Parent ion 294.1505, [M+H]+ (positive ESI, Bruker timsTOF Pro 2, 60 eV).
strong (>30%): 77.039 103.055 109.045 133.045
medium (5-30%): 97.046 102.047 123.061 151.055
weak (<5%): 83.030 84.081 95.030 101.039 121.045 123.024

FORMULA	C16H20FNO3
SMILES	c1cc(CC)c(C(=O)N2CCCCC2CC(=O)O)cc1F
